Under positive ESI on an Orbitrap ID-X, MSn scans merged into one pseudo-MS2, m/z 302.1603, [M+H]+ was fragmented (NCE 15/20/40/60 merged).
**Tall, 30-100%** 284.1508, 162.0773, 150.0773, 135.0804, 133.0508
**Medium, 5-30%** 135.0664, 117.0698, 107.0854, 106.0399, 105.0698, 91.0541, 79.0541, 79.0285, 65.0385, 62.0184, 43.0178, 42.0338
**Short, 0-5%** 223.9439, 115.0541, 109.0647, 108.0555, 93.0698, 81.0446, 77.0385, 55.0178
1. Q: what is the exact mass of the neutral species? 301.1539
2. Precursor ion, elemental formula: C15H20N5O2+
3. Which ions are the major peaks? 284.1508 C15H18N5O+, 162.0773 C7H8N5+, 150.0773 C6H8N5+, 135.0804 C9H11O+, 133.0508 C6H5N4+, 107.0854 C8H11+, 91.0541 C7H7+, 43.0178 C2H3O+
4. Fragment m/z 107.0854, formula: C8H11+
5. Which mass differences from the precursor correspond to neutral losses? H2O (water) to 284.1508
6. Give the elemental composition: C15H19N5O2
7. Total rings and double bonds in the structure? 9
8. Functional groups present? alcohol, furan, imidazole, pyrimidine
9. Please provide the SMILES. Cc1cc(C(O)CCNc2ncnc3c2ncn3C)c(C)o1
